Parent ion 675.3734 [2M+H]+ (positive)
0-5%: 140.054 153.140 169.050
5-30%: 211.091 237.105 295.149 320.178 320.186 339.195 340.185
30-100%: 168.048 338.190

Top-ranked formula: C17H27N3O2S. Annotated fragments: 338.190 C17H28N3O2S+, 211.091 C10H15N2OS+, 168.048 C8H10NOS+. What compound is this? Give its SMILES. CC(C)(C)c1ncc(C(=O)N2CCN(C3CCCC3O)CC2)s1. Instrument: Bruker timsTOF Pro 2. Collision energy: 60 eV. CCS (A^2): 276.4.
